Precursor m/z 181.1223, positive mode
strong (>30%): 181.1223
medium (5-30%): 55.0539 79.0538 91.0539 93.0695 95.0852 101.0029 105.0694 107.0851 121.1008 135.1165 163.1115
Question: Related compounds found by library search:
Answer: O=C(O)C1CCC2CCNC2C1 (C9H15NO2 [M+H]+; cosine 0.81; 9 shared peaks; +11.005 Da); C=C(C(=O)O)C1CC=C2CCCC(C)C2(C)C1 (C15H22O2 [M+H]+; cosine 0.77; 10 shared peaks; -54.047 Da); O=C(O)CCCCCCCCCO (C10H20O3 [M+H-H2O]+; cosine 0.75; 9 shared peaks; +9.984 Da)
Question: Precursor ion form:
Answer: [M+H]+
Question: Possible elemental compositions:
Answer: C11H16O2 (0.0 ppm), C6H17ClN4 (+4.7 ppm)
Question: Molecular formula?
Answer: C11H16O2
Question: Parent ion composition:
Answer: C11H17O2+
Question: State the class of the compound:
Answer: Organoheterocyclic compounds / Benzofurans
Question: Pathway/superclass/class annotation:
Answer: Terpenoids; Apocarotenoids
Question: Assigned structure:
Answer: CC1(C)CCCC2(C)OC(=O)C=C12
Question: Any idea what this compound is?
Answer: Dihydroactinidiolide
Question: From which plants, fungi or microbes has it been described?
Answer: Nicotiana tabacum, Vitis vinifera, Centipeda minima, among others
Question: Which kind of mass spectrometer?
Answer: Orbitrap ID-X
Question: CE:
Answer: merged NCE 20/45/60
